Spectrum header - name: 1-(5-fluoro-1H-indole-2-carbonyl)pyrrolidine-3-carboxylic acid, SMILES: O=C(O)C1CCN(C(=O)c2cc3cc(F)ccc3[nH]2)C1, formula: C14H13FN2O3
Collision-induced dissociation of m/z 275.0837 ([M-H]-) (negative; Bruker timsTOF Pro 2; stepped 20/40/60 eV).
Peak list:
- Moderate [5 to 30%]: 114.0350 [C8H4N-] / 257.0733 [C14H10FN2O2-]
- Major [over 30%]: 134.0414 [C8H5FN-] / 177.0470 [C9H6FN2O-] / 231.0934 [C13H12FN2O-] / 275.0834 [C14H12FN2O3-]
CCS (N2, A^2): 160.9
